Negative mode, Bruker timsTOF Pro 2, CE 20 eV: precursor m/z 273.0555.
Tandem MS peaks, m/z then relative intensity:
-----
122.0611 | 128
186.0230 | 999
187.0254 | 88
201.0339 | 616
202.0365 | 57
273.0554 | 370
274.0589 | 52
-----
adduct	[M-H]-
formula	C10H14N2O5S
name	(2S)-2-(6-ethoxypyridine-3-sulfonamido)propanoic acid
smiles	OC(=O)C(C)NS(=O)(=O)c1ccc(OCC)nc1
